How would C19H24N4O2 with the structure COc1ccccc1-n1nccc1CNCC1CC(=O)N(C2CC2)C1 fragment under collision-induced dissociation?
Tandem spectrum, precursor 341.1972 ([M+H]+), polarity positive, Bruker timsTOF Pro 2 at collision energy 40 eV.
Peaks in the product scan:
[120.0451, 8] / [132.0818, 9] / [146.0613, 11] / [159.0926, 30] / [160.0747, 17]
[170.0609, 11] / [187.0875, 100]
Ion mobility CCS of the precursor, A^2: 177.2
